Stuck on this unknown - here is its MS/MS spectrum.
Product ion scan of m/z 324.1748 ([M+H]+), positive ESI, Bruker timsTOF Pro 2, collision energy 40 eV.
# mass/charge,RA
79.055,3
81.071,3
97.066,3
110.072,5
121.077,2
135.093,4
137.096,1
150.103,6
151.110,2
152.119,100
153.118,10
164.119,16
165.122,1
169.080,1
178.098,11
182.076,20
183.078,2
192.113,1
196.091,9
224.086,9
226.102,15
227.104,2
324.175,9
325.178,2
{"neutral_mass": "323.1667", "precursor_ion": "C16H26N3O2S+", "fragments": "226.102 C10H16N3OS+, 182.076 C8H12N3S+, 178.098 C9H12N3O+, 164.119 C9H14N3+, 152.119 C8H14N3+", "formula": "C16H25N3O2S", "rdbe": "6", "groups": "amide, thioether, pyrazole", "smiles": "Cn1nc2c(c1NC(=O)CSCC1CCCCO1)CCCC2"}
